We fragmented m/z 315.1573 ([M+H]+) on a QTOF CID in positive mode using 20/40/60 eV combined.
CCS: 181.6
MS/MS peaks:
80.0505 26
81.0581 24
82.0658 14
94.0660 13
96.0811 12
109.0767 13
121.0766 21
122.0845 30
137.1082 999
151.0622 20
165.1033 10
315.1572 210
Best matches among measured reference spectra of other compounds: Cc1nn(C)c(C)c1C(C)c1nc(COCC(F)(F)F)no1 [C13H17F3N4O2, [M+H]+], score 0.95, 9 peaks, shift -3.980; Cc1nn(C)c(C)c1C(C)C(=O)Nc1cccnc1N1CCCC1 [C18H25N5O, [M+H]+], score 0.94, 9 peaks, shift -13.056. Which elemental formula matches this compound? C15H18N6O2. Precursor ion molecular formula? C15H19N6O2+. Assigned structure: COc1cnc(-c2noc(C(C)c3c(C)nn(C)c3C)n2)cn1.
